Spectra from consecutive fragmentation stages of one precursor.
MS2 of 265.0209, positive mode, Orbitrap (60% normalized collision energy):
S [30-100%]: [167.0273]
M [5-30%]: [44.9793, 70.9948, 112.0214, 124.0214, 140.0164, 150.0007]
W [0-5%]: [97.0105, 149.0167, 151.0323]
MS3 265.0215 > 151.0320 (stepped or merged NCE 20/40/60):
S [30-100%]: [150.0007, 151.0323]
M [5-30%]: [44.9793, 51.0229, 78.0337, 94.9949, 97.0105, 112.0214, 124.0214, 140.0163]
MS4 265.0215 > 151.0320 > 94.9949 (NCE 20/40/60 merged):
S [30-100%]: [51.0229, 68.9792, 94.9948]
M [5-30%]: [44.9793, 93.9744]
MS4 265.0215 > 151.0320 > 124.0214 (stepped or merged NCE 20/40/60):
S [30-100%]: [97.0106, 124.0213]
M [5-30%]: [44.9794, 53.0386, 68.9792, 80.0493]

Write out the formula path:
C10H9N4OS2+ -(C3H2N2OS)-> C7H7N2S+ -(C2H4N2)-> C5H3S+
C10H9N4OS2+ -(C3H2N2OS)-> C7H7N2S+ -(CHN)-> C6H6NS+
{"adduct": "[M+H]+", "formula": "C10H8N4OS2", "smiles": "Cc1csc2c(=O)n(Cc3csnn3)cnc12"}
